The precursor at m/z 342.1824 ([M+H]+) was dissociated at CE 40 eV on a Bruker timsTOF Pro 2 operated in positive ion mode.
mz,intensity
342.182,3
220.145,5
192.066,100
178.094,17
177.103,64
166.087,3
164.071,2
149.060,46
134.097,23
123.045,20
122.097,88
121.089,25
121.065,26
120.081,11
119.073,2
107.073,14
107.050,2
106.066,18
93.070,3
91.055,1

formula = C19H23N3O3
smiles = CC(C)(CNC(=O)N1CCOc2cc(O)ccc2C1)c1ccncc1
